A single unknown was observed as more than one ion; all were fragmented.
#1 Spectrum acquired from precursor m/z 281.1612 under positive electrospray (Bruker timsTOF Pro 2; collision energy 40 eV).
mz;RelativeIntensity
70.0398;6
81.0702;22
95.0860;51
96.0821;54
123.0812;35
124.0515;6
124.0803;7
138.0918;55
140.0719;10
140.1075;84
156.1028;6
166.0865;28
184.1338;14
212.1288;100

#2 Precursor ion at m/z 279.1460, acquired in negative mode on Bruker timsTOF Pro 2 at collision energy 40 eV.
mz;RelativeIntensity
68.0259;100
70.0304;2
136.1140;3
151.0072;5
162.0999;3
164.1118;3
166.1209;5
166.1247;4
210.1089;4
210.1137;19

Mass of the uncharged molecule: 280.1539 from 281.1612 as [M+H]+; 280.1533 from 279.1460 as [M-H]-.
- Predicted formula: C13H20N4O3
- Annotated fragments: from the [M-H]- precursor, 210.1137 C11H16NO3-, 166.1247 C10H16NO-, 68.0259 C2H2N3-
- Suggested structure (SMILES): O=C(O)CCC1CCCN(C(=O)CCn2cncn2)C1
